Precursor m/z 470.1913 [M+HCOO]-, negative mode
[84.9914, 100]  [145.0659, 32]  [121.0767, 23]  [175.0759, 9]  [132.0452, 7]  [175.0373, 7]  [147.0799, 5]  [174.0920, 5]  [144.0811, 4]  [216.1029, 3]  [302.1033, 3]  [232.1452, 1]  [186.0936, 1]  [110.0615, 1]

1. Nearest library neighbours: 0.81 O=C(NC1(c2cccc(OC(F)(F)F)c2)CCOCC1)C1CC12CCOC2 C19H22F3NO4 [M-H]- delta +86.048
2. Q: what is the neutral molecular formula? C21H26F3N3O3
3. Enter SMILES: Cc1n[nH]c(C)c1C(C)CC(=O)NC1(c2cccc(OC(F)(F)F)c2)CCOCC1
4. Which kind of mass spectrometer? Bruker timsTOF Pro 2
5. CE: 60 eV
6. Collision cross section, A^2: 204.2
